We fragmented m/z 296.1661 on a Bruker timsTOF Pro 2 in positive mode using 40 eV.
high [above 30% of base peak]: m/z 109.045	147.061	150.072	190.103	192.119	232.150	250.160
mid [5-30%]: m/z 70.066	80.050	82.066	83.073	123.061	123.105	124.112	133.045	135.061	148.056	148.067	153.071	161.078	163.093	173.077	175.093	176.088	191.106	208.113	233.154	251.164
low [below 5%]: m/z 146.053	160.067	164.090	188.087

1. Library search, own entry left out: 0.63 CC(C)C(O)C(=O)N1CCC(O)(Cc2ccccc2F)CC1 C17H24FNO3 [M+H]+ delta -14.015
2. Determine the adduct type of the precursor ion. [M+H]+
3. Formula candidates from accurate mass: C16H22FNO3 (+1.5 ppm), C13H23F2NO4 (-2.3 ppm), C12H21N7S (+3.1 ppm), C11H23ClFN5O (+4.4 ppm), C13H26FNO3S (-9.9 ppm); 18 CHNOPSFCl formulas within 10 ppm
4. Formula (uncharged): C16H22FNO3
5. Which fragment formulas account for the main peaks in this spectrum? 250.160 C15H21FNO+; 192.119 C12H15FN+; 190.103 C12H13FN+; 150.072 C9H9FN+; 147.061 C10H8F+
6. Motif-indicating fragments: 109.045 = fluorobenzyl
7. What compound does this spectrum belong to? 1-{4-[(3-fluorophenyl)methyl]-4-hydroxypiperidin-1-yl}-2-hydroxy-2-methylpropan-1-one
8. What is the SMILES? CC(C)(O)C(=O)N1CCC(O)(Cc2cccc(F)c2)CC1
